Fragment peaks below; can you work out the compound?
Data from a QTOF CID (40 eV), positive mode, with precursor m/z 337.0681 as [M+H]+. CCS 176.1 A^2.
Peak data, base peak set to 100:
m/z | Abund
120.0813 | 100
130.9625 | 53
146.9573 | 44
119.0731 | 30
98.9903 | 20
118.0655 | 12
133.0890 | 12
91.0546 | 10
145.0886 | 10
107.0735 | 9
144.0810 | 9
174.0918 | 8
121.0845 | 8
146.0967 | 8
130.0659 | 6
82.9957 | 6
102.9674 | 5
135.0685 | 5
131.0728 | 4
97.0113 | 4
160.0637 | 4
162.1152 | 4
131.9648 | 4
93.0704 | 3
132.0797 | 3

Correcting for [M+H]+, the parent compound comes out at 337.0681 - 1.0073 = 336.0608 Da.
113 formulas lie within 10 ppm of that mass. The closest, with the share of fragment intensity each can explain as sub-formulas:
C13H16ClF2N2O2P +0.7 ppm, 99%
C11H13FN2O9 +0.9 ppm, 90%
C12H17FN2O4S2 -1.6 ppm, 100%
C15H16N2O3S2 +1.8 ppm, 100%
Rather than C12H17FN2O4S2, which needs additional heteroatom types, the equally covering C15H16N2O3S2 is selected (+1.8 ppm, RDBE 9).
Main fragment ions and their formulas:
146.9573 C4H3O2S2+, loss of C11H14N2O
130.9625 C4H3OS2+, loss of C11H14N2O2
120.0813 C8H10N+, loss of C7H7NO3S2
119.0731 C8H9N+, loss of C7H8NO3S2
118.0655 C8H8N+, loss of C7H9NO3S2
Which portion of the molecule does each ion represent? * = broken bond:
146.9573 *S(=O)(=O)c1cccs1
120.0813 *CN(*)c1ccc(C)cc1
119.0731 *CN(*)c1ccc(C)cc1
118.0655 *CN(*)c1ccc(C)cc1
Structure: Cc1ccc(N2CCC(NS(=O)(=O)c3cccs3)C2=O)cc1 (C15H16N2O3S2).
